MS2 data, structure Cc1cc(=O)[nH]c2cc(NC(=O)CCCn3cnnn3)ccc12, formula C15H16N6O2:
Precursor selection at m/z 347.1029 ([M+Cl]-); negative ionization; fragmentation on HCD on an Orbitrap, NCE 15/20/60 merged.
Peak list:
Product m/z,RelativeIntensity,Annotation
42.009,22,
69.020,720,CHN4-
165.067,74,
173.072,262,C10H9N2O-
180.057,23,
181.066,74,
311.127,999,C15H15N6O2-
347.104,44,
